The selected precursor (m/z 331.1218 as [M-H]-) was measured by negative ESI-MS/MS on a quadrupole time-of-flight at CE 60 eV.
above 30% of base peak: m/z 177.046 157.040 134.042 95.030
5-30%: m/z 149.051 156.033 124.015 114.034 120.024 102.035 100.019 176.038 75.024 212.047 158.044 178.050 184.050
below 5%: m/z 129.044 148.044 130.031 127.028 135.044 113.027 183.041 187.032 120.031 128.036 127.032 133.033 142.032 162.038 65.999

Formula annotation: C16H17FN4O3. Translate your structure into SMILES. c1(-c2coc(NC(=O)CNC(=O)N3CCCC3)n2)ccccc1F.
